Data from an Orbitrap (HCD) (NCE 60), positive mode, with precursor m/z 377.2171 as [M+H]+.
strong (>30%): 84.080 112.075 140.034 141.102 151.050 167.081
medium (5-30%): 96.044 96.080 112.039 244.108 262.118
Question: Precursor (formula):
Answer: C19H29N4O4+
Question: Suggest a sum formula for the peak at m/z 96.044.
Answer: C5H6NO+
Question: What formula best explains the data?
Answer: C19H28N4O4
Question: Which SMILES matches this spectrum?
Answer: CC1CN(CC2CCCN2C(=O)CNC(=O)c2ncccc2O)CC(C)O1
